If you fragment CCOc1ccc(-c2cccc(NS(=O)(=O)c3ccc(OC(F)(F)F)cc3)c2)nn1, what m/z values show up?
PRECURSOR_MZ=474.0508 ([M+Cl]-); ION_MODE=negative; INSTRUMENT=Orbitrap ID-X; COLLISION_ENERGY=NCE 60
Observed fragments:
84.9900 (100) 185.0584 (16) 186.0663 (30) 213.0903 (4) 214.0977 (25)[C12H12N3O-] 224.9831 (12)
260.0821 (6) 277.0850 (15) 305.1170 (6) 340.0252 (19) 346.0809 (13) 353.0338 (6)
410.0428 (63)[C17H11F3N3O4S-] 438.0742 (9)[C19H15F3N3O4S-]
